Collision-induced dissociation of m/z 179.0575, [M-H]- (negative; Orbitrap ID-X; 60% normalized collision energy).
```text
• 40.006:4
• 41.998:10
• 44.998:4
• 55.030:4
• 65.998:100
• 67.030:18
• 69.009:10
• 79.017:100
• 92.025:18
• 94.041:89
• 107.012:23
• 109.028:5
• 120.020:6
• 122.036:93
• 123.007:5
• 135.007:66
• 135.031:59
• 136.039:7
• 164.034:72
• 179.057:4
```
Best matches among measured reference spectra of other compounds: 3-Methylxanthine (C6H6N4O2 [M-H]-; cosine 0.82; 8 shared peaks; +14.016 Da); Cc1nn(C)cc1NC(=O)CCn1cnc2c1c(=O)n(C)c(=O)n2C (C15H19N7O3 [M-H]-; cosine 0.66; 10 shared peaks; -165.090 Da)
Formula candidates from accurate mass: C7H8N4O2 (+0.3 ppm), C7H16OS2 (+2.9 ppm)
State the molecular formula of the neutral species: C7H8N4O2
Main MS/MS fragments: 164.034 C6H4N4O2-, 136.039 C5H4N4O-, 135.031 C5H3N4O-, 135.007 C5HN3O2-, 41.998 CNO-
From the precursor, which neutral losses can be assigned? CH3 (a methyl radical) to 164.034
Which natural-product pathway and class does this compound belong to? Alkaloids > Pseudoalkaloids > Purine alkaloids
Structure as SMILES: Cn1c(=O)c2[nH]cnc2n(C)c1=O
Which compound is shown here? theophylline
Anyone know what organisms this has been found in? Paullinia cupana, Ilex paraguariensis, Theobroma cacao, Camellia sinensis and 11 more
